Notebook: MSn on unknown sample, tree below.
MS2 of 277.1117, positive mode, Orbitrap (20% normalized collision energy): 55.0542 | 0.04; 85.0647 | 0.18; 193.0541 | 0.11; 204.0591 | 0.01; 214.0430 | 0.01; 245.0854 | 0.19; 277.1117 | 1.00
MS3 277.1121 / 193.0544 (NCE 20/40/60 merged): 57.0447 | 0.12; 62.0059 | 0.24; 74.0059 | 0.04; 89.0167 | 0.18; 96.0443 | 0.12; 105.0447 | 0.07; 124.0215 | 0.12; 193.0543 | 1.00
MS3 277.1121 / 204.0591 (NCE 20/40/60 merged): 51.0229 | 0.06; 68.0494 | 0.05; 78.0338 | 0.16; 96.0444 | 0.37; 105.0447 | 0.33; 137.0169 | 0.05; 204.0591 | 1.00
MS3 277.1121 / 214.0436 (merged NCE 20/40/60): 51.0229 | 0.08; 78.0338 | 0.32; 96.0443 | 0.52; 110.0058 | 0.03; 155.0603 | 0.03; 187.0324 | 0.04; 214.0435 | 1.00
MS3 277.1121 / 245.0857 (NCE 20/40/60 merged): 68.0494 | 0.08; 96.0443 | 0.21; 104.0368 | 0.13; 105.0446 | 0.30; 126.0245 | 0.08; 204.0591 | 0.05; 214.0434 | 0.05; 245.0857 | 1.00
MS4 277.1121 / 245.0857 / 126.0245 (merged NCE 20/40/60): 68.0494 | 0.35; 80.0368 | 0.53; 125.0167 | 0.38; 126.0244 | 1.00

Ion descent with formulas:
C13H17N4OS+, minus C5H8O gives C8H9N4S+
C13H17N4OS+, minus C3H7NO gives C10H10N3S+
C13H17N4OS+, minus C2H9NO gives C11H8N3S+
C13H17N4OS+, minus CH4O gives C12H13N4S+, minus C7H7N2 gives C5H6N2S+
1. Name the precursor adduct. [M+H]+
2. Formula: C13H16N4OS
3. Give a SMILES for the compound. COC1CC(N(C)c2nnc(-c3ccccn3)s2)C1
